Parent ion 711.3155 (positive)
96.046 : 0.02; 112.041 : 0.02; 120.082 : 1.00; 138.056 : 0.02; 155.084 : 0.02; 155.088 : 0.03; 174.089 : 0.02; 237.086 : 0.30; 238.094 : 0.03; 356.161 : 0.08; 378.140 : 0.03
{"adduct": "[2M+H]+", "neutral_mass": "355.1532", "formula": "C19H21N3O4", "rdbe": "11", "smiles": "Cc1ccc(N2CC(C(=O)N3CC(c4cc(CO)on4)C3)CC2=O)cc1", "instrument": "Bruker timsTOF Pro 2", "collision_energy": "60 eV", "ccs": "262.2"}
